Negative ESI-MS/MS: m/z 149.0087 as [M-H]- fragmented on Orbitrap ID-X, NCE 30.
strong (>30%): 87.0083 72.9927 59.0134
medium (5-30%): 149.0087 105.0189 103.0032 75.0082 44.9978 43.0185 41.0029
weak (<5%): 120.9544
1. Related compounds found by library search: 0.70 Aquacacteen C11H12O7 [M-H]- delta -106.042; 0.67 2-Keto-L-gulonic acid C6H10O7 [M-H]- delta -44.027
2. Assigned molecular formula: C4H6O6
3. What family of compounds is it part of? Organooxygen compounds / Carbohydrates and carbohydrate conjugates
4. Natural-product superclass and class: Fatty acids; Fatty Acids and Conjugates; Hydroxy fatty acids
5. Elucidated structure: O=C(O)C(O)C(O)C(=O)O
6. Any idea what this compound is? Tartaric acid
